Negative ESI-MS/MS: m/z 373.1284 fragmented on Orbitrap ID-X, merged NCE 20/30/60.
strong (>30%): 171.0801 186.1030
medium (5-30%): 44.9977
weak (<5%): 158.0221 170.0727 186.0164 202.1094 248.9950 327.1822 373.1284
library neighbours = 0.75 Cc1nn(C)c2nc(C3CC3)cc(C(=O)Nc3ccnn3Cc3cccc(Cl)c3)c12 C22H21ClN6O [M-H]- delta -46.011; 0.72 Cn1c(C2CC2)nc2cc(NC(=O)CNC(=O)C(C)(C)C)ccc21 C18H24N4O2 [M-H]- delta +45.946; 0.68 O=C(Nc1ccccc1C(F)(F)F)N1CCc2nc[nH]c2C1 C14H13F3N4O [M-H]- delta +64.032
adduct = [M-H]-
candidate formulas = C19H17F3N4O (+0.6 ppm), C15H31ClO4S2 (+1.2 ppm), C17H22N6S2 (+2.5 ppm), C11H24FN4O7P (-2.6 ppm), C13H27O10P (+4.0 ppm); 58 CHNOPSFCl formulas within 5 ppm
formula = C19H17F3N4O
fragments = 186.1030 C11H12N3-; 171.0801 C10H9N3-; 170.0727 C10H8N3-
smiles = Cc1nn(C)c(NC(=O)NCc2cc(F)c(F)c(F)c2)c1-c1ccccc1
name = 3-(1,3-dimethyl-4-phenyl-1H-pyrazol-5-yl)-1-[(3,4,5-trifluorophenyl)methyl]urea
